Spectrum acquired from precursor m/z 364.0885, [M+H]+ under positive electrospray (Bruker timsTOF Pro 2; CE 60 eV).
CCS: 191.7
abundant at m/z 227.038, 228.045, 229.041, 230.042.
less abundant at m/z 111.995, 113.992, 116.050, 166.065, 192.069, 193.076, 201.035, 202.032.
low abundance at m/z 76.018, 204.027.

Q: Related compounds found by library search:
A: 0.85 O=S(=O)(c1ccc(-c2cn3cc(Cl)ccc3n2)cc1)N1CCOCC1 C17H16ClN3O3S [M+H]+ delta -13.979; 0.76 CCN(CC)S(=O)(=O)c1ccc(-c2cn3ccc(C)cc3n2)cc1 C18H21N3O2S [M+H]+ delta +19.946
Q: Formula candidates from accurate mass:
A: C14H13N5O7 (-0.8 ppm), C17H18ClN3O2S (+1.1 ppm), C15H20ClFNO4P (+2.7 ppm), C13H19ClF4NO2P (+9.4 ppm); 116 CHNOPSFCl formulas within 10 ppm
Q: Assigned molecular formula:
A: C17H18ClN3O2S
Q: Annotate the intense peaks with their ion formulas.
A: 227.038 C13H8ClN2+; 193.076 C13H9N2+; 192.069 C13H8N2+
Q: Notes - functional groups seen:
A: sulfonamide; benzene ring; pyridine; imidazole; aryl chloride
Q: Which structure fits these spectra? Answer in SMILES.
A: CCN(CC)S(=O)(=O)c1ccc(-c2cn3cc(Cl)ccc3n2)cc1
Q: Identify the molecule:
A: 4-{6-chloroimidazo[1,2-a]pyridin-2-yl}-N,N-diethylbenzene-1-sulfonamide
